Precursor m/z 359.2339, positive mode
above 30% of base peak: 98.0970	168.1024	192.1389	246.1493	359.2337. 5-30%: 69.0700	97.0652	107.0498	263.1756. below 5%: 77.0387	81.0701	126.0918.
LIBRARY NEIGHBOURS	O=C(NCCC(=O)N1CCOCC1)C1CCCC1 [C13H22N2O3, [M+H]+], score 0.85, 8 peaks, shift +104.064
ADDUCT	[M+H]+
NEUTRAL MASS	358.2256
FORMULA	C21H30N2O3
FRAGMENTS	246.1493 C15H20NO2+; 192.1389 C12H18NO+; 168.1024 C9H14NO2+; 98.0970 C6H12N+; 69.0700 C5H9+
SMILES	O=C(NCCC(=O)N1CCC(COc2ccccc2)CC1)C1CCCC1
INSTRUMENT	Bruker timsTOF Pro 2
COLLISION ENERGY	20/40/60 eV combined
CCS	199.1
